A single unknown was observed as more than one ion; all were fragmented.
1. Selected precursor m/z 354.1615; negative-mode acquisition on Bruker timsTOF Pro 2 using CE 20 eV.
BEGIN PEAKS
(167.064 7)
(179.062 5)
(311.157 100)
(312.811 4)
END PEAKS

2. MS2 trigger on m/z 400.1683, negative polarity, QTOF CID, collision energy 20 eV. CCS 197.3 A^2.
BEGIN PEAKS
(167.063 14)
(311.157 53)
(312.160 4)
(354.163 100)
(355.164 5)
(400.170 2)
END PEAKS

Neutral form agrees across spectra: 355.1688 from 354.1615 as [M-H]-; 355.1701 from 400.1683 as [M+HCOO]-.
- So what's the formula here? C20H22FN3O2
- Give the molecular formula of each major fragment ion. from the [M+HCOO]- precursor, 354.163 C20H21FN3O2-; 311.157 C19H20FN2O-; 167.063 C8H8FN2O-
- SMILES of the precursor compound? Cc1ccccc1C1(CNC(=O)NC(C(N)=O)c2ccc(F)cc2)CC1
